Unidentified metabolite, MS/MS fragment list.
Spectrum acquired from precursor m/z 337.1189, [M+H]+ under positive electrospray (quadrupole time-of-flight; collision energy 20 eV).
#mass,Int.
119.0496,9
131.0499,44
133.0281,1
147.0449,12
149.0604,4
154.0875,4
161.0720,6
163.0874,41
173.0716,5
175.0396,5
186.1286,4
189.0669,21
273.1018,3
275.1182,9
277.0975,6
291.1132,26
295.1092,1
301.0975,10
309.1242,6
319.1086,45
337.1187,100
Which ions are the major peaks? 319.1086 C19H15N2O3+; 291.1132 C18H15N2O2+; 189.0669 C10H9N2O2+; 163.0874 C9H11N2O+; 131.0499 C9H7O+. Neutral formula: C19H16N2O4. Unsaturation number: 13. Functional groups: lactone, amide, lactam, benzene ring. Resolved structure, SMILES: c1cc2c(cc1NC(=O)C1Cc3ccccc3C(=O)O1)CCC(=O)N2.
